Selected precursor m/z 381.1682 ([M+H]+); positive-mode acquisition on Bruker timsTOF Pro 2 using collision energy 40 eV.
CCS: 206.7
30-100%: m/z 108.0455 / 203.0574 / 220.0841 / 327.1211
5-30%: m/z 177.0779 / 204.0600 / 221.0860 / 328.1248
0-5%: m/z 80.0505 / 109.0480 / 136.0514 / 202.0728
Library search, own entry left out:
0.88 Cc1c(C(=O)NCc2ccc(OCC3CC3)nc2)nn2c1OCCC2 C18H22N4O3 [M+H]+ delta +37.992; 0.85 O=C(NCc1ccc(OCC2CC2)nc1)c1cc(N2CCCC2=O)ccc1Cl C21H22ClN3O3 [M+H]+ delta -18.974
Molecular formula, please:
C19H20N6O3
Predicted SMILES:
Cc1c(C(=O)NCc2ccc(OCC3CC3)nc2)cnn1-c1ccc(=O)[nH]n1
